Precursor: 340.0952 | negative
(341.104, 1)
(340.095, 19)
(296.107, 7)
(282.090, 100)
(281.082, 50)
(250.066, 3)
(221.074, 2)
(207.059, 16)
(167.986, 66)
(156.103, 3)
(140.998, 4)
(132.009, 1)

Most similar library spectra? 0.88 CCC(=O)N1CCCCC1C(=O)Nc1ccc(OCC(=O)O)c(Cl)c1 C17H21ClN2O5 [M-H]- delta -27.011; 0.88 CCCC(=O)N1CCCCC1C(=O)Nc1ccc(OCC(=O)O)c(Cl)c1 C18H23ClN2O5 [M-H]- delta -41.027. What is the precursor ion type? [M-H]-. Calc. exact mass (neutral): 341.1030. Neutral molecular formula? C16H20ClNO5. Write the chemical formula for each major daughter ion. 282.090 C14H17ClNO3-; 281.082 C14H16ClNO3-; 167.986 C7H3ClNO2-. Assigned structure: COC1(C(=O)Nc2ccc(OCC(=O)O)c(Cl)c2)CCCCC1. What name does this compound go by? 2-[2-chloro-4-(1-methoxycyclohexaneamido)phenoxy]acetic acid. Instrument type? Bruker timsTOF Pro 2. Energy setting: stepped 20/40/60 eV. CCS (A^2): 203.8.
